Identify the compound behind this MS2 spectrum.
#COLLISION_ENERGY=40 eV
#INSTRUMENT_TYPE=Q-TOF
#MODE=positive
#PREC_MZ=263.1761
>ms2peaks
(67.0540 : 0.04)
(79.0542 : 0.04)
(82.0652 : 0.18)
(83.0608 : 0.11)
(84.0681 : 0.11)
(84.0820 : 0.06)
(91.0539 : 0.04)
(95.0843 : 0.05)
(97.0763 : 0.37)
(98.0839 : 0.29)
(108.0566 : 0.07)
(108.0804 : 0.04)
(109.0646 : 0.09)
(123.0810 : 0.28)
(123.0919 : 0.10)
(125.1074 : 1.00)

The [M+H]+ assignment implies a neutral mass of 263.1761 - 1.0073 = 262.1688 Da.
Within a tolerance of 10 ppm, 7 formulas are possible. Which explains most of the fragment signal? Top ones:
C8H22N8S 0.0 ppm, 86%
C15H22N2O2 +2.7 ppm, 100%
C10H23ClN6 +5.9 ppm, 79%
C8H19FN8O +8.5 ppm, 99%
Fragment-based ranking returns C15H22N2O2; error = +2.7 ppm, RDBE = 6.
Candidate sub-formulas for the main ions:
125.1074 C7H13N2+, loss of C8H10O2
123.0919 C7H11N2+, loss of C8H12O2
123.0810 C8H11O+, loss of C7H12N2O
109.0646 C7H9O+, loss of C8H14N2O
98.0839 C5H10N2+, loss of C10H13O2
97.0763 C5H9N2+, loss of C10H14O2
82.0652 C5H8N+, loss of C10H15NO2
Assign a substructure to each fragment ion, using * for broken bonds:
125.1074 *CCN(*)CCCCC#N
123.0919 *CCN(*)CCCCC#N
123.0810 *CC(*)c1ccc(CC)o1
109.0646 *C(*)c1ccc(CC)o1
This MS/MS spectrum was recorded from CCc1ccc(C2COCCN2CCCCC#N)o1, which has the formula C15H22N2O2.
